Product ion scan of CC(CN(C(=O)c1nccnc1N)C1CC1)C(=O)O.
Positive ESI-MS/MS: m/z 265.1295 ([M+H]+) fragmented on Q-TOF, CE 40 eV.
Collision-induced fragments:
Peak m/z,int
94.040,100
96.056,5
98.097,5
122.036,8
126.092,7
134.073,10
151.062,6
162.067,6
Ion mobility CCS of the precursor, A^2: 155.2
